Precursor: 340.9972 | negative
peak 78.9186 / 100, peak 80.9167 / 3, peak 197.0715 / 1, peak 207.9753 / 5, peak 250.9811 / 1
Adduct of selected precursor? [M-H]-. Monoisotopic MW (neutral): 342.0038. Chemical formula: C13H15BrN2O2S. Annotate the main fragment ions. 207.9753 C9H7BrN-; 78.9186 Br-. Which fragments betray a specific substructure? 78.9186 = bromide. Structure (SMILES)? c1cc(Br)c2[nH]c(C(=O)NCCS(C)=O)cc2c1C. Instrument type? Bruker timsTOF Pro 2. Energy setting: 60 eV. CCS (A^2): 171.6.
